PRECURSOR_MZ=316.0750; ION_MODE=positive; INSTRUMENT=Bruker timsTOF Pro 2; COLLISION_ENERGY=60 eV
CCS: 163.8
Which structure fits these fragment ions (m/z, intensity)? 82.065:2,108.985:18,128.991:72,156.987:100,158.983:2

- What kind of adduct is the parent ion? [M+H]+
- Elemental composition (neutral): C14H15ClFNO4
- Any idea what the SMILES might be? c1(Cl)ccc(C(=O)N2CCCC2(COC)C(=O)O)c(F)c1
- Which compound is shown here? 1-(4-chloro-2-fluorobenzoyl)-2-(methoxymethyl)pyrrolidine-2-carboxylic acid
